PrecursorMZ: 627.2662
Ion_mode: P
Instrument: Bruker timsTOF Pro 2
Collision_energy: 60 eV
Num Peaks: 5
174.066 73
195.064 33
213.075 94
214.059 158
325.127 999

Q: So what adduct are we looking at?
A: [2M+Na]+
Q: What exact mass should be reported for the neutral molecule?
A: 302.1379
Q: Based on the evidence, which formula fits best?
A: C15H18N4O3
Q: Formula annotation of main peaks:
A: 325.127 C15H18N4NaO3+; 195.064 C9H8N4Na+; 174.066 C9H8N3O+
Q: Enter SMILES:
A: Cc1cc(C)n2ncc(C(=O)NC3CCCC3C(=O)O)c2n1
